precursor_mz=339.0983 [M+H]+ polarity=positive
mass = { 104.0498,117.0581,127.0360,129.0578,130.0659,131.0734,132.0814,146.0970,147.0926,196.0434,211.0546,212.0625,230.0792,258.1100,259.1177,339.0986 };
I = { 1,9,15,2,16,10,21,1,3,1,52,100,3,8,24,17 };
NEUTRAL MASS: 338.0901
CANDIDATE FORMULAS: C14H10F4N6 (+2.1 ppm), C16H16F2N2O2S (+2.9 ppm), C18H23ClS2 (-5.8 ppm), C8H15ClF4N6O2 (+8.6 ppm), C22H14N2S (+9.6 ppm); 97 CHNOPSFCl formulas within 10 ppm
FORMULA: C16H16F2N2O2S
FRAGMENTS: 259.1177 C16H15F2N+, 258.1100 C16H14F2N+, 131.0734 C9H9N+, 127.0360 C7H5F2+
SMILES: NS(=O)(=O)c1ccc2c(c1)N(Cc1cc(F)cc(F)c1)CCC2
INSTRUMENT: Bruker timsTOF Pro 2
COLLISION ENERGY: stepped 20/40/60 eV
CCS: 175.6
